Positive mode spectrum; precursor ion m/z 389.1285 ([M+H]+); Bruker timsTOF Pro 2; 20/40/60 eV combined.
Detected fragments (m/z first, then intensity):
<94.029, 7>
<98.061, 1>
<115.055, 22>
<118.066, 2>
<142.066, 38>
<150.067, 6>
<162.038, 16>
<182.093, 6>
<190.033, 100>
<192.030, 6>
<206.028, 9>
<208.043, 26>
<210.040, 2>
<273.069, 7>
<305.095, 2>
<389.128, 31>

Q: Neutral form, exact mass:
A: 388.1205
Q: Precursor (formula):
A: C18H21N4O4S+
Q: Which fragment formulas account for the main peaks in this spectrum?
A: 273.069 C14H13N2O2S+, 208.043 C10H10NO2S+, 206.028 C10H8NO2S+, 190.033 C10H8NOS+, 162.038 C9H8NS+, 150.067 C7H8N3O+, 142.066 C10H8N+, 94.029 C5H4NO+
Q: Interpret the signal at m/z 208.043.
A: C10H10NO2S+
Q: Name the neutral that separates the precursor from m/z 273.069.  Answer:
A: C4H8N2O2
Q: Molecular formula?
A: C18H20N4O4S
Q: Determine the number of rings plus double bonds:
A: 11
Q: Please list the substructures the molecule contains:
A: methoxy; sulfonamide; benzene ring; pyridine; pyrrolidine
Q: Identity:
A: 8-{[(2R,4S)-4-methoxy-2-(3-methyl-1,2,4-oxadiazol-5-yl)pyrrolidin-1-yl]sulfonyl}-3-methylquinoline
Q: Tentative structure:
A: COC1CC(c2nc(C)no2)N(S(=O)(=O)c2cccc3cc(C)cnc23)C1
